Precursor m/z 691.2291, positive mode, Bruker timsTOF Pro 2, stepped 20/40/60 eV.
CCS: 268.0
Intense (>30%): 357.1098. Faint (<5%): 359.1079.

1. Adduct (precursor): [2M+Na]+
2. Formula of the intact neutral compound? C16H19ClN4O2
3. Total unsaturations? 9
